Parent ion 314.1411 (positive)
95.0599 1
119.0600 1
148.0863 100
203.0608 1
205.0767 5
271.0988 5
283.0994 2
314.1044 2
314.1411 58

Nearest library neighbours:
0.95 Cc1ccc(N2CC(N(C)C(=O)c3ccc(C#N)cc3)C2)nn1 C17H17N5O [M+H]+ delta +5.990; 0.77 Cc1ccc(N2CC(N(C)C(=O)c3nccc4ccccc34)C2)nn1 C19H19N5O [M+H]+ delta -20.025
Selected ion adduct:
[M+H]+
Which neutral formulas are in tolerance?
C16H16FN5O (-0.2 ppm), C10H24ClN5O2S (-0.3 ppm), C16H24FNS2 (+1.3 ppm), C12H25Cl2N3O2 (+4.6 ppm); 16 CHNOPSFCl formulas within 5 ppm
Elemental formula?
C16H16FN5O
SMILES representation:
Cc1ccc(N2CC(N(C)c3nc4ccc(F)cc4o3)C2)nn1
Instrument:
Orbitrap ID-X
CE:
20% (normalized)
